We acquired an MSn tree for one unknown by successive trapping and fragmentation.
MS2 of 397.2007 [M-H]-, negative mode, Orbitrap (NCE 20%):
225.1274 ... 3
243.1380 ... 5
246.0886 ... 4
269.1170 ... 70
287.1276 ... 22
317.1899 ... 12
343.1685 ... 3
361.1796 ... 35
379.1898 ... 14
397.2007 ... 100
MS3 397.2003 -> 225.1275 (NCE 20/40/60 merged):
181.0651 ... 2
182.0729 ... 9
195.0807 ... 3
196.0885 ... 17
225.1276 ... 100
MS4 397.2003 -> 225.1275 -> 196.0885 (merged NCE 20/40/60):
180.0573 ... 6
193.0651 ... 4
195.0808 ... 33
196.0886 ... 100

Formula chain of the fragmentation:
C24H29O5- -(C8H12O4)-> C16H17O- -(C2H5)-> C14H12O-
1. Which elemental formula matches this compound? C24H30O5
2. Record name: beraprost
3. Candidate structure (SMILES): C(CCc1cccc2c1OC1CC(O)C(C=CC(O)C(C)CC#CC)C21)C(=O)O
